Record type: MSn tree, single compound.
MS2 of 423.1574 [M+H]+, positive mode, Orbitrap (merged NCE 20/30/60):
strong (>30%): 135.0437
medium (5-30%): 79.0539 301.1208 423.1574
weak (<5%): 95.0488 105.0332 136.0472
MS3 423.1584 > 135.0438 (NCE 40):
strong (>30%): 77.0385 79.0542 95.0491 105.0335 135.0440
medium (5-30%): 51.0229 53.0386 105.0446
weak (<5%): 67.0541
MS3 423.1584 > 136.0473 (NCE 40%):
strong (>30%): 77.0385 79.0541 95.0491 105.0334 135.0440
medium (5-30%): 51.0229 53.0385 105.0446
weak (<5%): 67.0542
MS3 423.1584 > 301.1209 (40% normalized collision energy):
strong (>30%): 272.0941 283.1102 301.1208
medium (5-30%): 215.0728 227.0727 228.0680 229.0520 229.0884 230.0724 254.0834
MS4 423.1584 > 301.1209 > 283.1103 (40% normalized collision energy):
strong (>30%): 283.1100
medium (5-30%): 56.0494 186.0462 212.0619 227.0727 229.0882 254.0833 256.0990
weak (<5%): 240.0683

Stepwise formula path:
C21H20FN6O3+ -(C13H13FN6O)-> C8H7O2+
C21H20FN6O3+ -(C7H6O2)-> C14H14FN6O+ -(H2O)-> C14H12FN6+
formula	C21H19FN6O3
smiles	OCCNc1nc(NCc2ccc3c(c2)OCO3)nc2c1cnn2-c1ccc(F)cc1
